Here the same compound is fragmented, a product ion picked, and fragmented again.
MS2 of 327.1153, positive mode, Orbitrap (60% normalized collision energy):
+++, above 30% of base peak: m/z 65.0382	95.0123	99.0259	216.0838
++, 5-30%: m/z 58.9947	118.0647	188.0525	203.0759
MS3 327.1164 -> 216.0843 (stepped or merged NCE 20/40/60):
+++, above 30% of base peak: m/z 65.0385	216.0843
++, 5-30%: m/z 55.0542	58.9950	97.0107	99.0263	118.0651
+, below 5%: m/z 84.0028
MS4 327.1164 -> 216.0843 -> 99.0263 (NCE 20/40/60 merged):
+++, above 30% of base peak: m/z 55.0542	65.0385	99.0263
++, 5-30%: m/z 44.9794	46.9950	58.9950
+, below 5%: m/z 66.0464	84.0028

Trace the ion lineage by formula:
C18H19N2O2S+ -(C5H5NO2)-> C13H14NS+
adduct	[M+H]+
formula	C18H18N2O2S
smiles	Cc1cccc(-c2nc(C)c(CCNC(=O)c3ccco3)s2)c1
